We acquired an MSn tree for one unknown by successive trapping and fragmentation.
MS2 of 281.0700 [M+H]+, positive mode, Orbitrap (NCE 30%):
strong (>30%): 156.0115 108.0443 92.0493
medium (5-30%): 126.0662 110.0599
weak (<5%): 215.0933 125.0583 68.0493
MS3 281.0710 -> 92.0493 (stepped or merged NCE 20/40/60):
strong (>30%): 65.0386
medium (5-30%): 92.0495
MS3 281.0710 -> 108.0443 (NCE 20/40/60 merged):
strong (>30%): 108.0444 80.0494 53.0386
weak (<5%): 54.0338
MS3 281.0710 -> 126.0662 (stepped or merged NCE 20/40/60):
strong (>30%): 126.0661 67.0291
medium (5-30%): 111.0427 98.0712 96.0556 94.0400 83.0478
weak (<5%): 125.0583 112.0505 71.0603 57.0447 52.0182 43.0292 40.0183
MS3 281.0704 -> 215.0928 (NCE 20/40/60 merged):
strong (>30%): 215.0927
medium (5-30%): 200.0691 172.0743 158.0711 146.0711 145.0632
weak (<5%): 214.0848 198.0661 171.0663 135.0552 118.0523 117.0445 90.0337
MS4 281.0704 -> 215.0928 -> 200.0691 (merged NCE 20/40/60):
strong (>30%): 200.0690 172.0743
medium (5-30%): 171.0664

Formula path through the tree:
C11H13N4O3S+ -(C5H7N3O3S)-> C6H6N+
C11H13N4O3S+ -(C6H5NO2S)-> C5H8N3O+
formula: C11H12N4O3S
name: Sulfalene
smiles: COc1nccnc1NS(=O)(=O)c1ccc(N)cc1
